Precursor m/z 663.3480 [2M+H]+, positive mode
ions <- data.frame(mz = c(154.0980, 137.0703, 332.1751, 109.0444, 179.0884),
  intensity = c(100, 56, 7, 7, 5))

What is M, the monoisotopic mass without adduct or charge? 331.1696
Formula: C18H22FN3O2
Tentative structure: CC(C)c1cc(C(=O)NC2(c3cccc(F)c3)CCOCC2)n[nH]1
Instrument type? Bruker timsTOF Pro 2
Which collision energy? 40 eV
Collision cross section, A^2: 264.9
